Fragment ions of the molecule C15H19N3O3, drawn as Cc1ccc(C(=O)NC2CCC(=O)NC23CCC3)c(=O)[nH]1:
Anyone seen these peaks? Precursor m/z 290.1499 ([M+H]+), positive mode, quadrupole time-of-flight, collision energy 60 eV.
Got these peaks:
strong (>30%): 136.0396 [C7H6NO2+] 80.0497 [C5H6N+] 108.0447 [C6H6NO+] 82.0653 [C5H8N+]
medium (5-30%): 77.0388 [C6H5+] 110.0609 [C6H8NO+] 84.0813 [C5H10N+] 94.0649 [C6H8N+] 91.0545 [C7H7+] 110.0964 [C7H12N+] 96.0812 [C6H10N+]
weak (<5%): 67.0422 [C4H5N+] 95.0857 [C7H11+] 79.0534 [C6H7+] 65.0389 [C5H5+] 138.0913 [C8H12NO+] 135.0550 [C7H7N2O+] 93.0699 [C7H9+] 92.0489 [C6H6N+] 68.0511 [C4H6N+]
